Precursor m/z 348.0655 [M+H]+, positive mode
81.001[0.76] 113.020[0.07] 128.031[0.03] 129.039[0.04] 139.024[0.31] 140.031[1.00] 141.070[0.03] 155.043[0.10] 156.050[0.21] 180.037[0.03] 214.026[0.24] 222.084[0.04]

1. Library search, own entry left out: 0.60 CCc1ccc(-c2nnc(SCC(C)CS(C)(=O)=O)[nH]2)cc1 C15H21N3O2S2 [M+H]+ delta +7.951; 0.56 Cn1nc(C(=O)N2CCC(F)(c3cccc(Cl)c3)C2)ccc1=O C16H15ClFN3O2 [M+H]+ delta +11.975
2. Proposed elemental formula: C13H15F2N3O2S2
3. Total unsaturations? 7
4. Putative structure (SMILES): CC(CSc1n[nH]c(-c2cc(F)cc(F)c2)n1)CS(C)(=O)=O
5. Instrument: Bruker timsTOF Pro 2
6. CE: 60 eV
7. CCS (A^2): 173.1
